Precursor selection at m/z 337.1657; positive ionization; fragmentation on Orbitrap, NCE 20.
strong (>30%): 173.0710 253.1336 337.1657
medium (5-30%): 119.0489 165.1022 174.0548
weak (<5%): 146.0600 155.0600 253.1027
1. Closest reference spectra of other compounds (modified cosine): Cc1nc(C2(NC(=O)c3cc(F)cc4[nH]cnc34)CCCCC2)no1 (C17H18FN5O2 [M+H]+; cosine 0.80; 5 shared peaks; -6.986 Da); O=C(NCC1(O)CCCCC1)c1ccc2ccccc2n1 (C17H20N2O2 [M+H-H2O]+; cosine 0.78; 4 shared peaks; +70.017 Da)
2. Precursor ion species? [M+H]+
3. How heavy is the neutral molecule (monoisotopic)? 336.1586
4. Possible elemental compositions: C11H21F5N4O2 (-0.1 ppm), C19H20N4O2 (-0.6 ppm), C11H24N6O4S (+1.3 ppm), C12H25F4N2O2P (-1.6 ppm), C12H17FN10O (+4.0 ppm); 22 CHNOPSFCl formulas within 5 ppm
5. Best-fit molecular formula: C19H20N4O2
6. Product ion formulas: 253.1336 C16H17N2O+; 173.0710 C10H9N2O+; 165.1022 C9H13N2O+; 155.0600 C10H7N2+; 146.0600 C9H8NO+
7. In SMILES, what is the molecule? Cc1noc(C2(NC(=O)c3ccc4ccccc4n3)CCCCC2)n1
8. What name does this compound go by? N-[1-(3-methyl-1,2,4-oxadiazol-5-yl)cyclohexyl]quinoline-2-carboxamide
